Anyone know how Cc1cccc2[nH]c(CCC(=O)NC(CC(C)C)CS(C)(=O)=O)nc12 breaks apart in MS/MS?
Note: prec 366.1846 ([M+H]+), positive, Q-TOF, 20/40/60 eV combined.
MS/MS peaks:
over 30%: 187.0872 [C11H11N2O+]; 366.1853 [C18H28N3O3S+]; 145.0764 [C9H9N2+]
5 to 30%: 159.0921 [C10H11N2+]; 186.1030 [C11H12N3+]
up to 5%: 118.0655; 106.0657 [C7H8N+]
CCS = 188.4
